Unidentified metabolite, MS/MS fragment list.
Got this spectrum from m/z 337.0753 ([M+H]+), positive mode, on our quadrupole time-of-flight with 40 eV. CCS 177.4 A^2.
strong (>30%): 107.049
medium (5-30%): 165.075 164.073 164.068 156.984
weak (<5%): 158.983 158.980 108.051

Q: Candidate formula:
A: C16H14ClFN2O3
Q: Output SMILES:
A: NC(=O)COc1ccc(CNC(=O)c2cccc(F)c2Cl)cc1
